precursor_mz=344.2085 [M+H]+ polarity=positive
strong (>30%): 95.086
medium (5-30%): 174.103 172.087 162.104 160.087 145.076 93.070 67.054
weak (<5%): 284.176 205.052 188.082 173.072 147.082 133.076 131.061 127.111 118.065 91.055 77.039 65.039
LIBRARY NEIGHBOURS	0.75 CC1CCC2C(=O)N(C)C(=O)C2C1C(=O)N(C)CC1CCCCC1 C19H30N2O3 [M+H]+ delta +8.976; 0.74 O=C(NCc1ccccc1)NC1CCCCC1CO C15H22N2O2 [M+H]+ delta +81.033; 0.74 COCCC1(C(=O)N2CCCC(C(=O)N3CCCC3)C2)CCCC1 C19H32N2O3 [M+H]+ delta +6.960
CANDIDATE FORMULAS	C18H25N5O2 (+1.2 ppm), C13H25F4N5O (+5.0 ppm), C11H30FN7S2 (+7.0 ppm), C12H30ClN5O4 (+7.6 ppm), C10H26FN7O5 (+9.6 ppm); 28 CHNOPSFCl formulas within 10 ppm
FORMULA	C18H25N5O2
SMILES	COCCC1(C(=O)Nc2ccc(C)c(-n3nnnc3C)c2)CCCC1
INSTRUMENT	Bruker timsTOF Pro 2
COLLISION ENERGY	40 eV
CCS	190.8
